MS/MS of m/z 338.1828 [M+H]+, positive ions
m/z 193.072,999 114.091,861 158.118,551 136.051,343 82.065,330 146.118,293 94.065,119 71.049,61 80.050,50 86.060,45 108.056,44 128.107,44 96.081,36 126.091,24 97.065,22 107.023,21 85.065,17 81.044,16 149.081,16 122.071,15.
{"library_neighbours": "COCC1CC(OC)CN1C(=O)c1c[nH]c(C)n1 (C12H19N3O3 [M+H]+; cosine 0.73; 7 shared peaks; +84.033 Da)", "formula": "C15H23N5O4", "fragments": "193.072 C8H9N4O2+; 158.118 C8H16NO2+; 146.118 C7H16NO2+; 114.091 C6H12NO+; 82.065 C5H8N+", "smiles": "COCC1CC(OC)CN1Cc1nc2c(=O)n(C)c(=O)n(C)c2[nH]1", "instrument": "Bruker timsTOF Pro 2", "collision_energy": "40 eV", "ccs": "182.1"}
